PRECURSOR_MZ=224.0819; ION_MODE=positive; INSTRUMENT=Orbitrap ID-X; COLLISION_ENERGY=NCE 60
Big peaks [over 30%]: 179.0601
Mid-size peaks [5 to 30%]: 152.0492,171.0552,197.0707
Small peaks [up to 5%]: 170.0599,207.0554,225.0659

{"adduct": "[M+H]+", "formula": "C13H9N3O", "fragments": "179.0601 C12H7N2+", "class": "Diazanaphthalenes", "np_class": "Alkaloids > Anthranilic acid alkaloids", "smiles": "NC(=O)c1cccc2nc3ccccc3nc12", "name": "phenazine-1-carboxamide"}
